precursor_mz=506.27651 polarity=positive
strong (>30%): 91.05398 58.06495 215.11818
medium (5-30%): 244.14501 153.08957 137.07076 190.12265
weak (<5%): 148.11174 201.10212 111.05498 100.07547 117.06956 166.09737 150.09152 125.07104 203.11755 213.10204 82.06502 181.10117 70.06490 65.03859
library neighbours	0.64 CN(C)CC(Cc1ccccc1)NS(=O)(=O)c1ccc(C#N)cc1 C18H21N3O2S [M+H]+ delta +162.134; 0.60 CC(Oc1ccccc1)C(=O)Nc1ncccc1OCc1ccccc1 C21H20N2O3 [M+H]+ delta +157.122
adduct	[M+H]+
candidate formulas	C18H39ClF3N9S (+0.5 ppm), C28H35N5O4 (+0.7 ppm), C25H39ClF3N3O2 (+1.9 ppm), C27H39NO8 (+3.3 ppm); 84 CHNOPSFCl formulas within 5 ppm
formula	C28H35N5O4
fragments	215.11818 C13H15N2O+; 91.05398 C7H7+; 58.06495 C3H8N+
smiles	CN1N=C2CCN(C(=O)C(COCc3ccccc3)NC(=O)C(C)(C)N)CC2(Cc2ccccc2)C1=O
name	Capromorelin
instrument	Orbitrap ID-X
collision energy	NCE 60%
